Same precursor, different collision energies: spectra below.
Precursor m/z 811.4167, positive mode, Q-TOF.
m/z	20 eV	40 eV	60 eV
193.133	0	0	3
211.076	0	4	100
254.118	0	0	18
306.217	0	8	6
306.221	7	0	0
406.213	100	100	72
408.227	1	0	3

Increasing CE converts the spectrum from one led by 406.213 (C24H28N3O3+) to one led by 211.076 (C14H11O2+).
- What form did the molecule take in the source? [2M+H]+
- From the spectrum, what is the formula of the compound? C24H27N3O3
- Which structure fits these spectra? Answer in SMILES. COc1ccc(C(=O)N2CCOCC2c2c(C)nn(C)c2C)cc1-c1ccccc1
